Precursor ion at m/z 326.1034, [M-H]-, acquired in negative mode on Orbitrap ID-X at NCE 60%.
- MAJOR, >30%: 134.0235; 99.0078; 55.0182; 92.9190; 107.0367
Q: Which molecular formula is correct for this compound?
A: C18H17NO5
Q: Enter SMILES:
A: COc1ccccc1Oc1ccc(N2CC(C(=O)O)CC2=O)cc1
